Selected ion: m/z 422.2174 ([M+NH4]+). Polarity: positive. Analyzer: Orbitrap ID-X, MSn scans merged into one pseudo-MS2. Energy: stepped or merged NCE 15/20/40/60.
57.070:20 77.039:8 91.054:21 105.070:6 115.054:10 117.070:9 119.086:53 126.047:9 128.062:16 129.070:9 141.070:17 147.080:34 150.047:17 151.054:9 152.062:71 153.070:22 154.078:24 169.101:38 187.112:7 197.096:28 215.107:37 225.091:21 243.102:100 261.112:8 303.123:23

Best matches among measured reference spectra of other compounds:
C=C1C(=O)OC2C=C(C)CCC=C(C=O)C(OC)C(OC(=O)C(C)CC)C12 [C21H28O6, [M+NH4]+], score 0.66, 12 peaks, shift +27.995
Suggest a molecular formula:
C22H28O7
Peak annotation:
303.123 C17H19O5+, 243.102 C15H15O3+, 225.091 C15H13O2+, 215.107 C14H15O2+, 197.096 C14H13O+
